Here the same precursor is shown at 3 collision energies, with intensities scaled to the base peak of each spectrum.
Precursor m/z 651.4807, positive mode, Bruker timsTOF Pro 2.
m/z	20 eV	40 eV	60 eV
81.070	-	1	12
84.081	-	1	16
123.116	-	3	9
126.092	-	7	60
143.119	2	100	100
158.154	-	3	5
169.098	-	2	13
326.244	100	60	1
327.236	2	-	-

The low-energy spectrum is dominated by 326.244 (C17H32N3O3+), the high-energy spectrum by 143.119 (C7H15N2O+).
What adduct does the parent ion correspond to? [2M+H]+. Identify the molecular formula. C17H31N3O3. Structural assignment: CC(=O)N1CCC(NC(=O)NCC2(C(C)CCO)CCC2)CC1.
